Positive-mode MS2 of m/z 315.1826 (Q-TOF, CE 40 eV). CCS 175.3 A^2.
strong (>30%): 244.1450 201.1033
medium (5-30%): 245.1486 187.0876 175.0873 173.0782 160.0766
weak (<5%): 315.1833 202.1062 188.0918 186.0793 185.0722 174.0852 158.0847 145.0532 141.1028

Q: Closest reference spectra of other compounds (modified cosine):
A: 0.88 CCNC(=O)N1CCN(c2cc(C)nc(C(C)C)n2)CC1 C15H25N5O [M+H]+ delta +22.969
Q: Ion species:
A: [M+H]+
Q: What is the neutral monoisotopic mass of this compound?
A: 314.1743
Q: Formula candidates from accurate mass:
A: C17H22N4O2 (+3.3 ppm), C13H28ClFN2O3 (-6.1 ppm), C10H19FN10O (+8.2 ppm), C10H27FN6S2 (+9.7 ppm); 27 CHNOPSFCl formulas within 10 ppm
Q: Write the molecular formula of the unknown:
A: C17H22N4O2
Q: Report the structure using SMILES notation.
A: CCNC(=O)N1CCN(c2ccnc3ccc(OC)cc23)CC1
